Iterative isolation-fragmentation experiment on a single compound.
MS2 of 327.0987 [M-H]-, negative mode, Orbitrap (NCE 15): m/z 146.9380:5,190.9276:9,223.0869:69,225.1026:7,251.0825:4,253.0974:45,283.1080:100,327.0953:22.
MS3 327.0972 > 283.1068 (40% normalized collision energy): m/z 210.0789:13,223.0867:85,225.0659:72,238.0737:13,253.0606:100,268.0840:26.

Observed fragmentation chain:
C17H15N2O5- -(CO2)-> C16H15N2O3-
formula	C17H16N2O5
smiles	c1(C(=O)O)c(C)nc(C)c2c(O)nc3cc(OC)c(OC)cc3c12
name	8,9-dimethoxy-2,4-dimethyl-5-oxo-5,6-dihydrobenzo[c][2,7]naphthyridine-1-carboxylic acid
